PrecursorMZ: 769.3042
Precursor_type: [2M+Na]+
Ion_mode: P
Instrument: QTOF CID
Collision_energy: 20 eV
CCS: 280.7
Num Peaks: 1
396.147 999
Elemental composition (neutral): C18H23N5O2S.
